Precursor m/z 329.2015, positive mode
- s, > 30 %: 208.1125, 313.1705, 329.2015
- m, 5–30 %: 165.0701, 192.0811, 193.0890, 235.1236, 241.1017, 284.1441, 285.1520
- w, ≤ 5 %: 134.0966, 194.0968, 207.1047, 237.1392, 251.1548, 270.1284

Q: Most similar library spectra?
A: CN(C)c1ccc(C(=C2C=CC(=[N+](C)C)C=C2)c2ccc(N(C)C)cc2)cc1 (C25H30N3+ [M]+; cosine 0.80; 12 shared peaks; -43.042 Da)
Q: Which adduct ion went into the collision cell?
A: [M]+
Q: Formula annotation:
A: C23H25N2+
Q: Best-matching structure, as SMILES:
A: CN(C)c1ccc(C(=C2C=CC(=[N+](C)C)C=C2)c2ccccc2)cc1
Q: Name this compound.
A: Malachite green cation
Q: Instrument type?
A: Orbitrap ID-X
Q: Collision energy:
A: NCE 20/60/75 merged
